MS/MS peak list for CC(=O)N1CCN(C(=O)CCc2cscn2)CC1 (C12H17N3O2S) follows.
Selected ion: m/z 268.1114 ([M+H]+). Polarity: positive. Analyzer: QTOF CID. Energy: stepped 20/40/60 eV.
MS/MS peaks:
[85.0115 : 10 | 98.0068 : 11 C4H4NS+ | 112.0223 : 49 C5H6NS+ | 140.0177 : 100 C6H6NOS+ | 268.1120 : 11 C12H18N3O2S+]
CCS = 159.1
